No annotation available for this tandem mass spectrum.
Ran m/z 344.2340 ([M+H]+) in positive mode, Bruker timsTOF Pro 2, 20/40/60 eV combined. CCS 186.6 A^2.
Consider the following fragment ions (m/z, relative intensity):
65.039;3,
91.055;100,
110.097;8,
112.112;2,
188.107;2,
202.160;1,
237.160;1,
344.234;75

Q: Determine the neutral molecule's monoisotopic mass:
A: 343.2260
Q: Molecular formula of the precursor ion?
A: C20H30N3O2+
Q: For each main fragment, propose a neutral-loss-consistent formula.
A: 110.097 C7H12N+, 91.055 C7H7+
Q: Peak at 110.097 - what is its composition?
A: C7H12N+
Q: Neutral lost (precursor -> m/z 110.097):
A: C13H18N2O2
Q: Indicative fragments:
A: 91.055 = benzyl/tropylium
Q: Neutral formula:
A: C20H29N3O2
Q: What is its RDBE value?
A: 8
Q: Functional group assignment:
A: amide; lactam; tertiary amine; benzene ring; piperidine
Q: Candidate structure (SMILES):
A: CC1CC(NC(=O)C2CCCC(=O)N2)CC(C)N1Cc1ccccc1
